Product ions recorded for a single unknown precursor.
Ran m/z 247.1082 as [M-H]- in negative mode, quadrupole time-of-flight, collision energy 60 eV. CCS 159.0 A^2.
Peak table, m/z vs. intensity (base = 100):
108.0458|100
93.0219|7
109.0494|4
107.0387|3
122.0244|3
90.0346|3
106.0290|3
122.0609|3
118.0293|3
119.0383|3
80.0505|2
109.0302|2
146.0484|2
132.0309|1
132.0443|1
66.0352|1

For [M-H]- the neutral molecule weighs 247.1082 + 1.0073 = 248.1155.
Even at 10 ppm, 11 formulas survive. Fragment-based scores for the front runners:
C7H17N6O2P +1.7 ppm, 94%
C13H16N2O3 -2.5 ppm, 96%
C9H12N8O +8.3 ppm, 96%
In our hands C13H16N2O3 and C9H12N8O covered the product ions equally; we went with C13H16N2O3 (-2.5 ppm, RDBE 7).
The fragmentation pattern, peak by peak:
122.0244 C6H4NO2-, loss of C7H11NO
108.0458 C6H6NO-, loss of C7H9NO2
107.0387 C6H5NO-, loss of C7H10NO2
106.0290 C6H4NO-, loss of C7H11NO2
93.0219 C5H3NO-, loss of C8H12NO2
90.0346 C6H4N-, loss of C7H11NO3
Fragment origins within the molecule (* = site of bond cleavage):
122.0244 *C(=O)c1cc(*)cc(O)n1
108.0458 *c1cc(C)cc(O)n1
107.0387 *c1cc(C)cc(O)n1
106.0290 *c1cc(C)cc(O)n1
Identified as Cc1cc(O)nc(C(=O)N2CC(O)(C3CC3)C2)c1 (molecular formula C13H16N2O3).
